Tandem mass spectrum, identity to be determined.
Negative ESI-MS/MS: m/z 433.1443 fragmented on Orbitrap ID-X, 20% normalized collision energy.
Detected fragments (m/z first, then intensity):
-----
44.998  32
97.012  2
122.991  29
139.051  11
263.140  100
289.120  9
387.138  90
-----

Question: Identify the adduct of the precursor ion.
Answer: [M+HCOO]-
Question: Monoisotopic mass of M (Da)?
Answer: 388.1457
Question: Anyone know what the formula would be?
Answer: C20H24N2O4S
Question: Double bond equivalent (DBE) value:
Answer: 10
Question: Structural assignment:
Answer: COc1ccc(C(O)CNC(=O)C2CCCN2C(=O)Cc2cccs2)cc1
